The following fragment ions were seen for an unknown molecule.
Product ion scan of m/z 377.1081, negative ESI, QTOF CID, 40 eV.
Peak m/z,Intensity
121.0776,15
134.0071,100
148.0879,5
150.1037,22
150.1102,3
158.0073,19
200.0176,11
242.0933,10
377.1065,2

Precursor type [M-H]-; M(neutral) = 377.1081 + 1.0073 = 378.1154 Da.
Of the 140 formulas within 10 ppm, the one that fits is C20H18N4O2S (+0.9 ppm, RDBE 14).
Assign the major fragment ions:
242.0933 C13H12N3O2-, loss of C7H5NS
200.0176 C11H6NOS-, loss of C9H11N3O
150.1037 C8H12N3-, loss of C12H5NO2S
148.0879 C8H10N3-, loss of C12H7NO2S
134.0071 C7H4NS-, loss of C13H13N3O2
121.0776 C7H9N2-, loss of C13H8N2O2S
Annotated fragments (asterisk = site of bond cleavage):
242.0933 *c1ccc(C(=O)N2CCC(c3c[nH]cn3)CC2)o1
200.0176 *c1ccc(-c2nc3ccccc3s2)o1
150.1037 *N1CCC(c2c[nH]cn2)CC1
148.0879 *N1CCC(c2c[nH]cn2)CC1
Top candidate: 2-{5-[4-(1H-imidazol-4-yl)piperidine-1-carbonyl]furan-2-yl}-1,3-benzothiazole, C20H18N4O2S, SMILES O=C(c1ccc(-c2nc3ccccc3s2)o1)N1CCC(c2c[nH]cn2)CC1
